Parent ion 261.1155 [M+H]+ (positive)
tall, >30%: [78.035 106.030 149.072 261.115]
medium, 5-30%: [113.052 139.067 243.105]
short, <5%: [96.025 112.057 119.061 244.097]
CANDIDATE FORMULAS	C15H17ClN2 (+0.8 ppm), C5H15ClF2N8 (+2.3 ppm), C13H13FN4O (+3.4 ppm), C14H22Cl2 (-6.3 ppm); 19 CHNOPSFCl formulas within 10 ppm
FORMULA	C13H13FN4O
FRAGMENTS	243.105 C13H12FN4+; 149.072 C8H9N2O+; 139.067 C7H8FN2+; 113.052 C5H6FN2+; 106.030 C6H4NO+
NAME	N-{2-[(3-fluoropyridin-2-yl)amino]ethyl}pyridine-3-carboxamide
SMILES	O=C(NCCNc1ncccc1F)c1cccnc1
INSTRUMENT	Bruker timsTOF Pro 2
COLLISION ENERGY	20/40/60 eV combined
CCS	157.0
